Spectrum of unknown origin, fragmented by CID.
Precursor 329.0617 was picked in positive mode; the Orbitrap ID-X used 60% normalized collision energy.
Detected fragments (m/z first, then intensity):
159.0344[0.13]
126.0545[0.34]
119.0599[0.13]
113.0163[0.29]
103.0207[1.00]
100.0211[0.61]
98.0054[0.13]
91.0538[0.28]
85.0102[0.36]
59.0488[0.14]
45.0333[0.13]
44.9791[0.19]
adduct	[M+H]+
neutral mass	328.0551
precursor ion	C13H17N2O4S2+
fragments	126.0545 C6H8NO2+; 113.0163 C4H5N2S+; 103.0207 C4H7OS+; 100.0211 C4H6NS+; 85.0102 C4H5S+
formula	C13H16N2O4S2
groups	ester, methoxy, sulfonamide, thioether, benzene ring
smiles	COC(=O)C1CC(=NNS(=O)(=O)c2ccc(C)cc2)CS1
